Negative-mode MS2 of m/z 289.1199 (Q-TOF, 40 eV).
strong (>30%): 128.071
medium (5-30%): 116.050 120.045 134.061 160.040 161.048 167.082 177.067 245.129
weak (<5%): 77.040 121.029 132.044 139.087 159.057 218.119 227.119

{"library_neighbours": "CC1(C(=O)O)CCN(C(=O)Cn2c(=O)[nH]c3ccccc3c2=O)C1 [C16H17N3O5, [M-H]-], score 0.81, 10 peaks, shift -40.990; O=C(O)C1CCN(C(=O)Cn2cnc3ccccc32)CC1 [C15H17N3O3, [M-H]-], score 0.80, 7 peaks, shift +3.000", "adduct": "[M-H]-", "formula": "C15H18N2O4", "fragments": "245.129 C14H17N2O2-, 167.082 C8H11N2O2-, 161.048 C9H7NO2-, 160.040 C9H6NO2-, 134.061 C8H8NO-, 128.071 C6H10NO2-, 120.045 C7H6NO-, 116.050 C8H6N-", "rdbe": "8", "smiles": "O=C(NCC(=O)N1CCC(C(=O)O)CC1)c1ccccc1"}
